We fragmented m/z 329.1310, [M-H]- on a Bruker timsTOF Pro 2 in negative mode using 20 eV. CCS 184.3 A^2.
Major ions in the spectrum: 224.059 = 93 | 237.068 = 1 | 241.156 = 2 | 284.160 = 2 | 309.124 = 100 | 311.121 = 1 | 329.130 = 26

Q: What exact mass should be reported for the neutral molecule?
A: 330.1380
Q: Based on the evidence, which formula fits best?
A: C18H19FN2O3
Q: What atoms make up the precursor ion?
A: C18H18FN2O3-
Q: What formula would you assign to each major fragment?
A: 309.124 C18H17N2O3-; 224.059 C13H8N2O2-
Q: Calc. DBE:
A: 10
Q: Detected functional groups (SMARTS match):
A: amide, phenol, benzene ring, pyridine, aryl fluoride
Q: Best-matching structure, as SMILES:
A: O=C(c1c(O)cccc1F)N(Cc1ccncc1)CC1CCCO1
Q: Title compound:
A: 2-fluoro-6-hydroxy-N-[(oxolan-2-yl)methyl]-N-[(pyridin-4-yl)methyl]benzamide
